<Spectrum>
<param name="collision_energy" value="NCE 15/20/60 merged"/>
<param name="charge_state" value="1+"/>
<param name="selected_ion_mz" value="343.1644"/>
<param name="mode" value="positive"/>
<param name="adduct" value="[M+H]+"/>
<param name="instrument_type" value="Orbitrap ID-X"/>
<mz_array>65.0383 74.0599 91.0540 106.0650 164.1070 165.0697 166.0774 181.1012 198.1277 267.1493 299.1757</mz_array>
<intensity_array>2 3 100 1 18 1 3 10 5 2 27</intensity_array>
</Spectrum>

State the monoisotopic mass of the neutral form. 342.1580
Which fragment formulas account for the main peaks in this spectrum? 299.1757 C18H23N2O2+; 164.1070 C10H14NO+; 91.0540 C7H7+
Telltale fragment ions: 91.0540 = benzyl/tropylium
Which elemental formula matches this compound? C19H22N2O4
Calc. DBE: 10
What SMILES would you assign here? C(=O)(NC(COC)C(=O)NCc1ccccc1)OCc1ccccc1
